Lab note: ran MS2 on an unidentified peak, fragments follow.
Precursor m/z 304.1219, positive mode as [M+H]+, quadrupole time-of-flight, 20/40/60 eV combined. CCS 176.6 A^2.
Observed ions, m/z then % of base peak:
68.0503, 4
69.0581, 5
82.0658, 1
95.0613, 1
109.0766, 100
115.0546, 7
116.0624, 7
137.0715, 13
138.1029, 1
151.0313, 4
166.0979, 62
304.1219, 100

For [M+H]+ the neutral molecule weighs 304.1219 - 1.0073 = 303.1146.
Accurate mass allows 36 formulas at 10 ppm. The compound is C16H18ClN3O (+2.6 ppm, 9 rings plus double bonds).
Fragment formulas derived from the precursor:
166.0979 C8H12N3O+, loss of C8H7Cl
137.0715 C7H9N2O+, loss of C9H10ClN
116.0624 C9H8+, loss of C7H11ClN3O
115.0546 C9H7+, loss of C7H12ClN3O
109.0766 C6H9N2+, loss of C10H10ClNO
It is 1-[2-(4-chlorophenyl)azetidin-1-yl]-2-(3,5-dimethyl-1H-pyrazol-4-yl)ethan-1-one, C16H18ClN3O; SMILES string Cc1n[nH]c(C)c1CC(=O)N1CCC1c1ccc(Cl)cc1.
